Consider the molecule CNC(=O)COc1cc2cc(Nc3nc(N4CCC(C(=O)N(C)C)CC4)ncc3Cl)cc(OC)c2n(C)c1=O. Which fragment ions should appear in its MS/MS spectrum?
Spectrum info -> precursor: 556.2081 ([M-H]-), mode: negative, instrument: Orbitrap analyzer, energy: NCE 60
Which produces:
S > 30 %: 405.1666
M 5–30 %: 441.1434 / 360.1090 / 377.1716
W ≤ 5 %: 404.1587 / 306.0989 / 378.1564 / 278.0679
